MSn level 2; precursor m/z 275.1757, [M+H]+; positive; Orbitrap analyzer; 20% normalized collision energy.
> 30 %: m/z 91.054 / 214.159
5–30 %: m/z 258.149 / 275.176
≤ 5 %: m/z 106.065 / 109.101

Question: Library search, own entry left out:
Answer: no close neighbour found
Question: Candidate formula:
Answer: C16H22N2O2
Question: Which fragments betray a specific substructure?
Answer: 91.054 = benzyl/tropylium
Question: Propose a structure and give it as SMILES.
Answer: NC12CCCC(NC(=O)OCc3ccccc3)(CC1)C2
